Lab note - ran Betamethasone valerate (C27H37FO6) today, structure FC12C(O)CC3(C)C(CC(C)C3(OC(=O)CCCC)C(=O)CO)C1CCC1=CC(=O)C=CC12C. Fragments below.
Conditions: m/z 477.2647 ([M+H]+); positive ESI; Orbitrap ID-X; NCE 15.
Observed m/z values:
|Product m/z|Abund|
|---:|---:|
|279.1738|100|
|355.1896|81|
|337.1793|51|
|319.1687|34|
|153.0904|19|
|291.1737|16|
|185.0953|14|
|147.0798|13|
